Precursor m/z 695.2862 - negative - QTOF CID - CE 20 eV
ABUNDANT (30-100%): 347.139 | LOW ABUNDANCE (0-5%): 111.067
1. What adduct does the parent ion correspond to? [2M-H]-
2. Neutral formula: C16H21ClN6O
3. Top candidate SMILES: Cc1n[nH]c(CNC(=O)NCC2CCN(c3ccccc3Cl)C2)n1
